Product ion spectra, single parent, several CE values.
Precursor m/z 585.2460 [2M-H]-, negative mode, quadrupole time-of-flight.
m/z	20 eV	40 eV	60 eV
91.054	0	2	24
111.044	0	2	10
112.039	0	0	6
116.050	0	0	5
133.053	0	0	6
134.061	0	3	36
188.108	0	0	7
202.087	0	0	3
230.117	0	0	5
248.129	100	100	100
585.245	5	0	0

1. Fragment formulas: 248.129 C14H18NO3-, 134.061 C8H8NO-, 91.054 C7H7-
2. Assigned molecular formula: C15H19NO5
3. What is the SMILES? C(CO)C1(NC(=O)c2ccc(CC(=O)O)cc2)CCOC1
4. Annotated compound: 2-(4-{[3-(2-hydroxyethyl)oxolan-3-yl]carbamoyl}phenyl)acetic acid
